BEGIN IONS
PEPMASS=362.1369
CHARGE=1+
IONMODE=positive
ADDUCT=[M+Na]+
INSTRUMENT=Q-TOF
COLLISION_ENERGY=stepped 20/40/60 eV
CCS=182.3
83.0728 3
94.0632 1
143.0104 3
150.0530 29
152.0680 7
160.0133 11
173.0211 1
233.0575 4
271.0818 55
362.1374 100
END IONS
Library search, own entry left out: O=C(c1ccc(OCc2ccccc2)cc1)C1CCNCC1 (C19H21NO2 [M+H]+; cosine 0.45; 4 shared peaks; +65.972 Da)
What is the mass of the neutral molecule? 339.1471
Determine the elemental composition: C20H21NO4
Report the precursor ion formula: C20H21NNaO4+
Note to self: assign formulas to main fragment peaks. 271.0818 C13H14NNaO4+; 160.0133 C7H5NaO3+; 150.0530 C6H9NNaO2+
Compound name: 2-oxo-2-(pyrrolidin-1-yl)ethyl 2-(benzyloxy)benzoate
Assigned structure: O=C(OCC(=O)N1CCCC1)c1ccccc1OCc1ccccc1
